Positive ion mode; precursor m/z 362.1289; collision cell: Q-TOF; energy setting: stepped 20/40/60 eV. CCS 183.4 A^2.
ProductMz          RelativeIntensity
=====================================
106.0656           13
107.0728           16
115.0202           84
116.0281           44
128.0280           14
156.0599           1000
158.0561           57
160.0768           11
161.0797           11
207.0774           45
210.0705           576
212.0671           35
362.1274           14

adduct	[M+H]+
formula	C16H19N5O3S
smiles	C=CCn1c(C)nnc1SCCC(=O)Nc1cccc([N+](=O)[O-])c1C
